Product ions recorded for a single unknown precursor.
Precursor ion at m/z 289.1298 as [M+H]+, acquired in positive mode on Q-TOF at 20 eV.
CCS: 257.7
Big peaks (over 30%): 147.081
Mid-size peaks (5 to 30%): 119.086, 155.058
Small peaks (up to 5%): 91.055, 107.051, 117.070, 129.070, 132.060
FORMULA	C14H16N4O3
GROUPS	amide, benzene ring
SMILES	C=CCOc1ccc(CN(C)C(=O)c2nc(=O)[nH][nH]2)cc1
